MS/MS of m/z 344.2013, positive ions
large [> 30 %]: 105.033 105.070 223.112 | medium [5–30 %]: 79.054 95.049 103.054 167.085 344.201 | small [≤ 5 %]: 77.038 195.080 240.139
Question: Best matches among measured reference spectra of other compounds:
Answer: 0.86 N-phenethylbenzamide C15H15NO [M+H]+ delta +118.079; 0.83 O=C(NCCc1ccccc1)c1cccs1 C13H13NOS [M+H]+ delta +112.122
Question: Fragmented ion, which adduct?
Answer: [M+H]+
Question: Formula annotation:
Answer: C24H25NO
Question: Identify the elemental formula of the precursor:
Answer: C24H26NO+
Question: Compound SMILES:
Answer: CC(c1ccccc1)N1CCC1C(O)(c1ccccc1)c1ccccc1
Question: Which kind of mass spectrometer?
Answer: Orbitrap ID-X
Question: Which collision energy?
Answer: NCE 20/30/60 merged
